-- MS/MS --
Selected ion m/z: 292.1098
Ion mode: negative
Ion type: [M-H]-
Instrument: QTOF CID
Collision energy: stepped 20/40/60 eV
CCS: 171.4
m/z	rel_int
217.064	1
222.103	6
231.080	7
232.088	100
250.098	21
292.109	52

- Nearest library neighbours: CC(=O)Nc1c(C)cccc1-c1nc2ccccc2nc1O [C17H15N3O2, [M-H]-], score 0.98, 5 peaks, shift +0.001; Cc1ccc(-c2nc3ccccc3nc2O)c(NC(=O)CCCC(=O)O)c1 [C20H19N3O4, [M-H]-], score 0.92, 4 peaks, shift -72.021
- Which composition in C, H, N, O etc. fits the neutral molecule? C17H15N3O2
- What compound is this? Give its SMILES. CC(=O)Nc1cc(C)ccc1-c1nc2ccccc2nc1O
